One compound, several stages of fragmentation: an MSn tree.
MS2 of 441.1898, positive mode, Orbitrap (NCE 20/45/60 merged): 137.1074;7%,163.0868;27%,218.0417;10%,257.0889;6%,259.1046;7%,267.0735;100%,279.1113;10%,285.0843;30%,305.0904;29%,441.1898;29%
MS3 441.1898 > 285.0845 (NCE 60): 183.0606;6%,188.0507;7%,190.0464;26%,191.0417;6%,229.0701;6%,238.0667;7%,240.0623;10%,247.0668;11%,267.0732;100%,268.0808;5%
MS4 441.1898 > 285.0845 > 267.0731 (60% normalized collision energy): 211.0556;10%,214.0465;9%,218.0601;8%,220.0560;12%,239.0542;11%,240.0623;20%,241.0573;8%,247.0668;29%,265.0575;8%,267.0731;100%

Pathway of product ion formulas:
C24H24F3N4O+ -(C8H13FN2)-> C16H11F2N2O+ -(H2O)-> C16H9F2N2+
adduct: [M+H]+
formula: C24H23F3N4O
name: Nav1.1 activator 1
smiles: CC(C)c1ccc(NC(=O)c2c(-c3cc(F)ccc3F)ccnc2N2CCC(F)C2)cn1
